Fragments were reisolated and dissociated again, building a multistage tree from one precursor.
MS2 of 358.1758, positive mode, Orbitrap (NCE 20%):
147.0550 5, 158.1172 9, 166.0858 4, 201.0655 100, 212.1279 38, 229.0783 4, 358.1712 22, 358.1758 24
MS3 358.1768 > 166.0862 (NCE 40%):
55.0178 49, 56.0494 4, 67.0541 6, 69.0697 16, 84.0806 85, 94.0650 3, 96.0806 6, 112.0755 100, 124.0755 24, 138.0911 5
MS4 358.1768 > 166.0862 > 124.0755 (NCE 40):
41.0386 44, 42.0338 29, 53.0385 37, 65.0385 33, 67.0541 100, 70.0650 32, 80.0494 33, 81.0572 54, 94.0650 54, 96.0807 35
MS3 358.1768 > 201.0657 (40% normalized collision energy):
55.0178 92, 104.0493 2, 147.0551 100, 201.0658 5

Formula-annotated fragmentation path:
C19H24N3O4+ -(C10H12N2O2)-> C9H12NO2+ -(C2H2O)-> C7H10NO+
C19H24N3O4+ -(C8H15NO2)-> C11H9N2O2+
{"adduct": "[M+H]+", "formula": "C19H23N3O4", "smiles": "CCOC(=O)C1CCCN(C(=O)CCn2cnc3ccccc3c2=O)C1"}
